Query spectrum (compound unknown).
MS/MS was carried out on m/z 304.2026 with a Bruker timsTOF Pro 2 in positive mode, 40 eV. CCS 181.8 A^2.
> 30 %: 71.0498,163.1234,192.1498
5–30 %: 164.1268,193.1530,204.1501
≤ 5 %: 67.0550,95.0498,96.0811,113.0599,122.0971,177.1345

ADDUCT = [M+H]+
PRECURSOR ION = C17H26N3O2+
FRAGMENTS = 192.1498 C11H18N3+, 163.1234 C10H15N2+, 71.0498 C4H7O+
FORMULA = C17H25N3O2
SMILES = CC(C)(C)c1ncc2c(n1)CCN(CC1(CC(=O)O)CC1)C2
